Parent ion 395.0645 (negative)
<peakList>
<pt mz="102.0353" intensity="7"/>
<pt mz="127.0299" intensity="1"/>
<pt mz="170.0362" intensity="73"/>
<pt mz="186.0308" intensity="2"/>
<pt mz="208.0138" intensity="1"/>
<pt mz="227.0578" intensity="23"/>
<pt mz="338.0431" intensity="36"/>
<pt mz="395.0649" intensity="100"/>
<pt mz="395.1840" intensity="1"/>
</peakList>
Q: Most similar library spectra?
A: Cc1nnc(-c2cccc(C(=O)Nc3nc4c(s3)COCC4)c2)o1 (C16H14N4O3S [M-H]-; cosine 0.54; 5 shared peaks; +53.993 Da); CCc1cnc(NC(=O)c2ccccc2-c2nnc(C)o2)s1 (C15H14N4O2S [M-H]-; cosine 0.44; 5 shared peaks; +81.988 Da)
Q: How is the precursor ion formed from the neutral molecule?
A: [M-H]-
Q: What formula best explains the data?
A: C19H16N4O2S2
Q: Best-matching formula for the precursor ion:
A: C19H15N4O2S2-
Q: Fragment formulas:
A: 170.0362 C9H4N3O-, 102.0353 C7H4N-
Q: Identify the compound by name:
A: 4-(5-methyl-1,3,4-oxadiazol-2-yl)-N-[5-methyl-4-(5-methylthiophen-2-yl)-1,3-thiazol-2-yl]benzamide
Q: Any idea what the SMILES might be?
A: c1(C)nnc(-c2ccc(C(=O)Nc3nc(-c4ccc(C)s4)c(C)s3)cc2)o1
Q: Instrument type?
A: Bruker timsTOF Pro 2
Q: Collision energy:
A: 20/40/60 eV combined
Q: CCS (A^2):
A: 205.7
